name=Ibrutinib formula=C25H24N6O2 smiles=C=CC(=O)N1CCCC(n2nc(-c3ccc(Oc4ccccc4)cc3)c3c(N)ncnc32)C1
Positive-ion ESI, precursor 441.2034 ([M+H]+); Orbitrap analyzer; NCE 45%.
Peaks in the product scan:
- strong (30-100%): 84.080 [C5H10N+]	138.091 [C8H12NO+]	304.119 [C17H14N5O+]
- medium (5-30%): 55.018 [C3H3O+]
- weak (0-5%): 56.049 [C3H6N+]	84.044 [C4H6NO+]	96.080 [C6H10N+]	113.070
